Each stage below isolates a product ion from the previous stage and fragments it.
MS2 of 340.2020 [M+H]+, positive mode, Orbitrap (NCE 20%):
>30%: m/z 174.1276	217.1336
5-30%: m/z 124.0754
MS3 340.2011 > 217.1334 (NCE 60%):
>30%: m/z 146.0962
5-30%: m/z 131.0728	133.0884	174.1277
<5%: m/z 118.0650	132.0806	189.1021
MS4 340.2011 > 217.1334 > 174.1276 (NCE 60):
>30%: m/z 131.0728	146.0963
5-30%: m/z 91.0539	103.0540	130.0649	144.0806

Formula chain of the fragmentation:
C20H26N3O2+ -(C7H9NO)-> C13H17N2O+ -(CHNO)-> C12H16N+
Question: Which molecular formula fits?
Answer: C20H25N3O2
Question: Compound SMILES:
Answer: COc1ccccc1NC(=O)NCCc1ccc2c(c1)CCCN2C
